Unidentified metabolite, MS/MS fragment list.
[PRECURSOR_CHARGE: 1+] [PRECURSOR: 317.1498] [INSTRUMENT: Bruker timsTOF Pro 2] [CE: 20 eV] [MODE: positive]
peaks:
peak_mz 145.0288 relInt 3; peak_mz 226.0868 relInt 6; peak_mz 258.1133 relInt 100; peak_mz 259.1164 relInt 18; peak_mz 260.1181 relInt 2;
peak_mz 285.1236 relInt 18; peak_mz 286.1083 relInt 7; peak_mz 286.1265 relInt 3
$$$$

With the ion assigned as [M+H]+, the free molecule has mass 317.1498 - 1.0073 = 316.1425.
Mass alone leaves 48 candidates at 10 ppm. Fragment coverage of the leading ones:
C8H22FN6O4P +0.3 ppm, 87%
C17H20N2O4 +0.7 ppm, 85%
C9H24N4O6S +2.7 ppm, 79%
Result: C17H20N2O4 (+0.7 ppm, RDBE 9). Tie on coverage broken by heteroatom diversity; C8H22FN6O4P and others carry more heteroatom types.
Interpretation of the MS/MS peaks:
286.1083 C16H16NO4+, loss of methylamine (CH5N)
285.1236 C16H17N2O3+, loss of methanol (CH4O)
258.1133 C15H16NO3+, loss of C2H5NO
226.0868 C14H12NO2+, loss of C3H9NO2
145.0288 C9H5O2+, loss of C8H16N2O2
Q: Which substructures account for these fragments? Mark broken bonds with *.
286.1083 *C(=O)C1(COC)CCCN1C(=O)c1cc2ccccc2o1
285.1236 *CC1(C(=O)NC)CCCN1C(=O)c1cc2ccccc2o1
258.1133 *C1(COC)CCCN1C(=O)c1cc2ccccc2o1
226.0868 *CC1(*)CCCN1C(=O)c1cc2ccccc2o1
Candidate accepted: c1(C(=O)N2CCCC2(COC)C(=O)NC)cc2ccccc2o1, C17H20N2O4.
